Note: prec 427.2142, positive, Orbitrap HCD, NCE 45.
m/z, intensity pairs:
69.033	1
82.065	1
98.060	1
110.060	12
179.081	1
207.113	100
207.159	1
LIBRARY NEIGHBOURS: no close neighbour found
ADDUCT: [M+H]+
CANDIDATE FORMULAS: C22H35Cl2F3 (+0.3 ppm), C23H27FN4O3 (+0.5 ppm), C23H35FO2S2 (+1.6 ppm), C19H35FO7S (-4.3 ppm); 57 CHNOPSFCl formulas within 5 ppm
FORMULA: C23H27FN4O3
CLASS: Pyridopyrimidines
NAME: Paliperidone
SMILES: C1(O)CCCn2c1nc(C)c(CCN1CCC(c3noc4cc(F)ccc34)CC1)c2=O
